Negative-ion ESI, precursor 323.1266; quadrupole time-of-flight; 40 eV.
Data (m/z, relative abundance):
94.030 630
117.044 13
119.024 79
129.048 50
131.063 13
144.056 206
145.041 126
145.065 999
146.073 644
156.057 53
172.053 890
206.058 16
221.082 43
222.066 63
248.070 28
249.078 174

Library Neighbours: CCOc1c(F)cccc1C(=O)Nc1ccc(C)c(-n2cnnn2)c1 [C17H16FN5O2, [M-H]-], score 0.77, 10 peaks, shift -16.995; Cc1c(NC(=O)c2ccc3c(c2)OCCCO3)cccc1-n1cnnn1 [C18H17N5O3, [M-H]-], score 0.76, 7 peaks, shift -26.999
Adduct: [M-H]-
Candidate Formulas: C16H16N6O2 (+1.2 ppm), C10H18F2N6O4 (-5.8 ppm), C14H15F3N6 (+8.8 ppm); 52 CHNOPSFCl formulas within 10 ppm
Formula: C16H16N6O2
Fragments: 145.041 C8H5N2O-; 144.056 C8H6N3-; 119.024 C6H3N2O-; 94.030 C5H4NO-
Groups: amide, benzene ring, pyridine
Smiles: CCOc1ncccc1C(=O)Nc1cccc(-n2cnnn2)c1C
